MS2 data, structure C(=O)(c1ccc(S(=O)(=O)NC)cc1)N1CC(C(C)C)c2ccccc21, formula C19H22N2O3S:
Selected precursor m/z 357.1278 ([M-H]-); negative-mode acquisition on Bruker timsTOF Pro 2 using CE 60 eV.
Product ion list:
158.098 100 = C11H12N- / 116.051 82 = C8H6N- / 160.113 38 = C11H14N- / 144.082 21 = C10H10N- / 64.971 5 = HO2S- / 134.060 3 = C8H8NO-
